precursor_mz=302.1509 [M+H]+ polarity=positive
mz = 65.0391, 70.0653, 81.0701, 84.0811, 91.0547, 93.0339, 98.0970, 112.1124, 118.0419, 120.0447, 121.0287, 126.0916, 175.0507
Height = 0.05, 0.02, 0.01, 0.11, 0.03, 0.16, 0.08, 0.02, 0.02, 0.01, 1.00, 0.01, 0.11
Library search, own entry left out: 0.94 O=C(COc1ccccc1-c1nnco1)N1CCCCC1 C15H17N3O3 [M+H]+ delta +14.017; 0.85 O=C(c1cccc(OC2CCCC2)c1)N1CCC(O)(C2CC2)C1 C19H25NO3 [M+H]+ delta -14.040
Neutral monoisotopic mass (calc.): 301.1426
Which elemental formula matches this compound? C16H19N3O3
What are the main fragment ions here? 175.0507 C9H7N2O2+; 93.0339 C6H5O+; 84.0811 C5H10N+
Note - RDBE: 9
Identify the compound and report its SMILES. O=C(COc1ccccc1-c1nnco1)N1CCCCCC1
Record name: 1-(azepan-1-yl)-2-[2-(1,3,4-oxadiazol-2-yl)phenoxy]ethan-1-one
Which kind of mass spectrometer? Bruker timsTOF Pro 2
CE: 60 eV
Collision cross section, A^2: 168.8
